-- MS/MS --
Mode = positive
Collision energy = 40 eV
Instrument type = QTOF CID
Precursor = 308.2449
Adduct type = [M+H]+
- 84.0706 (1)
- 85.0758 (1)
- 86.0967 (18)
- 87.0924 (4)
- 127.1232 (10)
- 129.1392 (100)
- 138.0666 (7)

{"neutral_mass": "307.2372", "formula": "C16H29N5O", "smiles": "N(C(=O)N1CCN(CCC)CC1)c1c(C)nn(C(C)C)c1C", "name": "N-[3,5-dimethyl-1-(propan-2-yl)-1H-pyrazol-4-yl]-4-propylpiperazine-1-carboxamide"}
